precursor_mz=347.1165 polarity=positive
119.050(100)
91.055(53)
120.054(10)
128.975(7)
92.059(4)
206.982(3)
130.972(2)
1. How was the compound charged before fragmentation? [M+H]+
2. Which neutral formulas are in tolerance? C18H19ClN2O3 (+2.3 ppm), C12H26O7S2 (-8.0 ppm), C8H14F4N8O3 (-9.5 ppm); 91 CHNOPSFCl formulas within 10 ppm
3. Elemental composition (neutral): C18H19ClN2O3
4. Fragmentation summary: 128.975 C5H2ClO2+, 119.050 C8H7O+, 91.055 C7H7+
5. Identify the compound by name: N-[1-(5-chlorofuran-2-carbonyl)piperidin-4-yl]-2-methylbenzamide
6. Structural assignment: Cc1ccccc1C(=O)NC1CCN(C(=O)c2ccc(Cl)o2)CC1
7. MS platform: Bruker timsTOF Pro 2
8. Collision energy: 40 eV
9. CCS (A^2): 180.5
